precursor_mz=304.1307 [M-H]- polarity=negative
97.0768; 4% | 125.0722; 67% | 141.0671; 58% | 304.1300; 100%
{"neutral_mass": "305.1376", "candidate_formulas": "C15H19N3O4 (+1.4 ppm), C13H24NO5P (-4.0 ppm), C9H20N7O3P (+4.8 ppm), C13H24FN3S2 (-5.2 ppm); 26 CHNOPSFCl formulas within 10 ppm", "formula": "C15H19N3O4", "groups": "amide, methoxy, benzene ring", "smiles": "CCCCC(=O)Nc1nonc1-c1ccc(OC)c(OC)c1", "instrument": "Bruker timsTOF Pro 2", "collision_energy": "20 eV", "ccs": "173.9"}
